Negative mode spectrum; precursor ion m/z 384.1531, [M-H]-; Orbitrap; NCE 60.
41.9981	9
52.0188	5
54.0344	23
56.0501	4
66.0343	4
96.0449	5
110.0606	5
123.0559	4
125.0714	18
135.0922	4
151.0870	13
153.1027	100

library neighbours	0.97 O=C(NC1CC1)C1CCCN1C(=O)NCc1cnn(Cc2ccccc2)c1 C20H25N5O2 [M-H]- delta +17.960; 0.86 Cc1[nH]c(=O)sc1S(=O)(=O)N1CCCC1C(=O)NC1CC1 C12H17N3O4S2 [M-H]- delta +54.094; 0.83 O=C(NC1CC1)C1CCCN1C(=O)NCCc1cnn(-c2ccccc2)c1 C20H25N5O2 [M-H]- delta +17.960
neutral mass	385.1613
candidate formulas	C22H25FNO2P (-0.8 ppm), C16H33ClNO3PS (-0.9 ppm), C13H25F2N5O4S (+2.2 ppm), C18H22F3N3O3 (-2.5 ppm), C18H28ClN3O2S (+3.4 ppm); 46 CHNOPSFCl formulas within 5 ppm
formula	C18H22F3N3O3
fragments	153.1027 C8H13N2O-; 151.0870 C8H11N2O-; 125.0714 C6H9N2O-; 110.0606 C6H8NO-; 96.0449 C5H6NO-; 54.0344 C3H4N-; 52.0188 C3H2N-; 41.9981 CNO-
rdbe	8
groups	amide, urea, benzene ring, pyrrolidine, trifluoromethyl
smiles	FC(F)(F)Oc1ccc(CCNC(=O)N2CCCC2C(=O)NC2CC2)cc1
